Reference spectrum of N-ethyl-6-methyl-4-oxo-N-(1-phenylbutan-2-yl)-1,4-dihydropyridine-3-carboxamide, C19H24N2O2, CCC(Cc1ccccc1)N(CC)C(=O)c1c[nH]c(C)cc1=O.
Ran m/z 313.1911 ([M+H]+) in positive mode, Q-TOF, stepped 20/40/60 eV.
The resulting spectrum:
+++ over 30%: 91.055, 135.056, 136.040, 181.098 | ++ 5 to 30%: 80.050, 92.052, 163.087 | + up to 5%: 108.045, 313.192
CCS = 171.8
